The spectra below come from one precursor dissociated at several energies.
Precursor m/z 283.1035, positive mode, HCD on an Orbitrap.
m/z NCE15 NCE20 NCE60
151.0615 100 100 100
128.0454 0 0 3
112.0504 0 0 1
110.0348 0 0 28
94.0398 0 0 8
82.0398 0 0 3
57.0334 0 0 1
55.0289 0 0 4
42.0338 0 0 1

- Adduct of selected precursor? [M+H]+
- Determine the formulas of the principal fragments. 151.0615 C6H7N4O+
- From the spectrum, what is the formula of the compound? C11H14N4O5
- Class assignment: Purine nucleosides
- What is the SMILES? Cn1cnc2c(ncn2C2OC(CO)C(O)C2O)c1=O
- Best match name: 1-Methylinosine
